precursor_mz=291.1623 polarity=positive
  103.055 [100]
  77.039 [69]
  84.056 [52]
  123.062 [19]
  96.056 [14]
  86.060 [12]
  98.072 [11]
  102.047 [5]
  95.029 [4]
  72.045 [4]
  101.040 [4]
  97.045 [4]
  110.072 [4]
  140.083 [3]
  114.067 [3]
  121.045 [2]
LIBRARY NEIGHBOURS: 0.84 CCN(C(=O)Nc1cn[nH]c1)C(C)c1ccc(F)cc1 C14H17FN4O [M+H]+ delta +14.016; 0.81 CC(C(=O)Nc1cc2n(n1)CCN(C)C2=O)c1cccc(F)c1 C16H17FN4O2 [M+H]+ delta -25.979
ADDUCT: [M+H]+
CANDIDATE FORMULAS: C12H20F2N4O2 (-1.4 ppm), C15H19FN4O (+2.5 ppm), C13H24FN2O2P (-3.2 ppm), C15H22N4S (-5.1 ppm); 17 CHNOPSFCl formulas within 10 ppm
FORMULA: C15H19FN4O
FRAGMENTS: 123.062 C8H8F+; 84.056 C3H6N3+; 77.039 C6H5+
DIAGNOSTIC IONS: 77.039 = phenyl
SMILES: CC(c1ccccc1F)N1CCOC(c2nncn2C)C1
INSTRUMENT: Bruker timsTOF Pro 2
COLLISION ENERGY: 60 eV
CCS: 162.3
